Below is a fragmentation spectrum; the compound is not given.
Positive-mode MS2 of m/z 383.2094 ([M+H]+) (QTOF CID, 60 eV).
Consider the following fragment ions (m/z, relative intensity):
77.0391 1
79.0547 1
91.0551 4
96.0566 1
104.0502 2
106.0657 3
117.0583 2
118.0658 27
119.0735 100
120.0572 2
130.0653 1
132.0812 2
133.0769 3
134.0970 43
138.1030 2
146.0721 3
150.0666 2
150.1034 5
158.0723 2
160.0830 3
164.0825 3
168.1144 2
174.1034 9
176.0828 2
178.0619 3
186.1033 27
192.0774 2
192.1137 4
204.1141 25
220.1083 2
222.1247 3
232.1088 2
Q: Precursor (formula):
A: C21H27N4O3+
Q: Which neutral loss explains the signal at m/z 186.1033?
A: C10H15NO3
Q: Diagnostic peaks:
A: 91.0551 = benzyl/tropylium
Q: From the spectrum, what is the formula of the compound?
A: C21H26N4O3
Q: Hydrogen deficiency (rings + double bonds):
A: 11
Q: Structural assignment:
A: CCc1ccccc1N1CC(C(=O)Nc2cc(C3CCOCC3)[nH]n2)CC1=O
